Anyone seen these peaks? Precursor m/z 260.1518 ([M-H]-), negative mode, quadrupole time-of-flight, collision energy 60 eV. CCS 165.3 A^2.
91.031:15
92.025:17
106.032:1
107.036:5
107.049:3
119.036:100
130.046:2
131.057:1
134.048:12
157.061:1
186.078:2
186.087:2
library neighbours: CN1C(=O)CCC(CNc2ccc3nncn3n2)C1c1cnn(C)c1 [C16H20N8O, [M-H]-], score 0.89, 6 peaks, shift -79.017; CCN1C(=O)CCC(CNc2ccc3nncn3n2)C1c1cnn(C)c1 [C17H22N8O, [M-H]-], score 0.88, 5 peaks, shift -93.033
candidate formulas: C13H19N5O (+0.4 ppm), C10H20FN5O2 (-3.9 ppm), C12H23NO5 (+5.6 ppm), C11H24N3O2P (-5.9 ppm); 7 CHNOPSFCl formulas within 10 ppm
formula: C13H19N5O
fragments: 134.048 C5H4N5-, 119.036 C5H3N4-
name: N-[1-(oxan-2-yl)propyl]-[1,2,4]triazolo[4,3-b]pyridazin-6-amine
smiles: CCC(Nc1ccc2nncn2n1)C1CCCCO1
